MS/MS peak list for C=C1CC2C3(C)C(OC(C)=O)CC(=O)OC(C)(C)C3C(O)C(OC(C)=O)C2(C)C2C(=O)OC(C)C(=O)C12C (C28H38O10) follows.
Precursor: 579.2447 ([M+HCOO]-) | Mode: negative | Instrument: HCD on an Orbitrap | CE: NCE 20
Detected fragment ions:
strong (>30%): 44.9978 59.0135
medium (5-30%): 431.2059 433.2223 473.2147 491.2263 533.2389
